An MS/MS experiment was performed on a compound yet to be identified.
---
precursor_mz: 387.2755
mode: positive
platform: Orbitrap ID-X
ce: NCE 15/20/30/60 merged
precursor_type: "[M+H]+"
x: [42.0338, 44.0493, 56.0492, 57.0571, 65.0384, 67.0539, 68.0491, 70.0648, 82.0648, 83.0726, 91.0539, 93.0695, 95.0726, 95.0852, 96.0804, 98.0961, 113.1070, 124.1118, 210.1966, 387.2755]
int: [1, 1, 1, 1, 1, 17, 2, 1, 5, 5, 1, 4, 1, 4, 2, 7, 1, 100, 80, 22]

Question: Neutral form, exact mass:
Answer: 386.2682
Question: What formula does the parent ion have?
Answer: C22H35N4O2+
Question: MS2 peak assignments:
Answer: 210.1966 C12H24N3+; 124.1118 C8H14N+; 67.0539 C5H7+
Question: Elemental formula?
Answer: C22H34N4O2
Question: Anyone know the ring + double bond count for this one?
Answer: 8
Question: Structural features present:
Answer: methoxy, tertiary amine, urea, benzene ring, piperidine, piperazine, pyrrolidine
Question: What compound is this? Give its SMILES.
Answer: COc1cccc(CCNC(=O)N2CCN(C3CC4CCC(C3)N4C)CC2)c1
